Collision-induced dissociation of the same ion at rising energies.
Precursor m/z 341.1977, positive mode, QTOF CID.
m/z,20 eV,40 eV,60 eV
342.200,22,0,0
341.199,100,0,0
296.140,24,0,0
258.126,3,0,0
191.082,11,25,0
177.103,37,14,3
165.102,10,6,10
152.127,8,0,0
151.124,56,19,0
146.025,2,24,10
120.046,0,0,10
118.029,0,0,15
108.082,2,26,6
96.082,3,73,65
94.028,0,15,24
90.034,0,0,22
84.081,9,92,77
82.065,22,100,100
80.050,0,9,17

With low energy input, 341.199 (C19H25N4O2+) is the prominent product ion; with high energy input, 82.065 (C5H8N+) is.
adduct: [M+H]+
fragments: 296.140 C17H18N3O2+; 191.082 C10H11N2O2+; 177.103 C10H13N2O+; 151.124 C9H15N2+; 146.025 C8H4NO2+; 120.046 C7H6NO+; 118.029 C7H4NO+; 108.082 C7H10N+
formula: C19H24N4O2
smiles: C1CNCCC1n1cccc1C(=O)Nc1cccc(C(=O)N(C)C)c1
